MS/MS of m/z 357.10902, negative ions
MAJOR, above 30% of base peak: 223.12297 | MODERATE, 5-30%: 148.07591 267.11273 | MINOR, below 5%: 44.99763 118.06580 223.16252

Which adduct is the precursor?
[M+HCOO]-
How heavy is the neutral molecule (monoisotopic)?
312.1110
Formula:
C17H16N2O4
Enter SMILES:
O=C(Nc1ccccc1)OCC1CN(c2ccccc2)C(=O)O1
Instrument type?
Orbitrap ID-X
Which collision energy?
NCE 15%
